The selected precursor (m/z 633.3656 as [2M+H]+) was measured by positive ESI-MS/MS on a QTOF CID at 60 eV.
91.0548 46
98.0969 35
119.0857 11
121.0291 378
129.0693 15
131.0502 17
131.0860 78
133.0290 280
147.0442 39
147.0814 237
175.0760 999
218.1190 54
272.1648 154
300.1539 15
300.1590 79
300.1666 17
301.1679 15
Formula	C18H24N2O3
Fragments	272.1648 C17H22NO2+, 175.0760 C11H11O2+, 147.0814 C10H11O+, 133.0290 C8H5O2+, 121.0291 C7H5O2+
Groups	amide, benzene ring
Smiles	CN(C(=O)c1ccccc1OCC1CC1)C1(C(N)=O)CCCC1
